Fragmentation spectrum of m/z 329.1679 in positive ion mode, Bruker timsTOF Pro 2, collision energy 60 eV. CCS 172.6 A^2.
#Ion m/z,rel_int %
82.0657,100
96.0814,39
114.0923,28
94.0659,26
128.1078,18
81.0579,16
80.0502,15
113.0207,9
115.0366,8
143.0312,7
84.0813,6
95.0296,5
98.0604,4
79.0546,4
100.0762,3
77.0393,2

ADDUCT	[M+H]+
FORMULA	C16H22F2N2O3
SMILES	Fc1ccc(OCC(=O)N(C)CC2CC(OC)CN2C)c(F)c1
